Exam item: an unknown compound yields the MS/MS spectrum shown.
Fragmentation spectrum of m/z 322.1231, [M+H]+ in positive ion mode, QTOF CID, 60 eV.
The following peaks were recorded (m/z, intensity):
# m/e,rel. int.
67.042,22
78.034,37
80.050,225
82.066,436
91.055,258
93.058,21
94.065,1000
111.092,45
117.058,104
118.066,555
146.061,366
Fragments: 118.066 C8H8N+, 94.065 C6H8N+, 82.066 C5H8N+
Formula: C15H19N3O3S
Rdbe: 8
Groups: lactam; secondary amine; sulfonamide; benzene ring; pyrrolidine
Smiles: O=C1NCCc2ccc(S(=O)(=O)N3CC4CNCC4C3)cc21
